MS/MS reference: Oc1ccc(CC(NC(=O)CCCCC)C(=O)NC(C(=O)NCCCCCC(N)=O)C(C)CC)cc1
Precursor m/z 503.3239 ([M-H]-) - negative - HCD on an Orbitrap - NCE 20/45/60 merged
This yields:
{"mzs": [503.3220,299.2079,119.0498,224.1760,281.1975,151.0871,264.1711,242.1868,114.0920,268.1659,397.2804,169.0981,211.0966,129.1029], "intensities": [100,68,37,29,20,17,16,15,14,12,10,9,9,6], "label": ["C27H43N4O5-","C14H27N4O3-","C8H7O-","C12H22N3O-","C14H25N4O2-","C8H11N2O-","C14H22N3O2-","C12H24N3O2-","C6H12NO-","C13H22N3O3-","C20H37N4O4-","C8H13N2O2-","","C6H13N2O-"]}
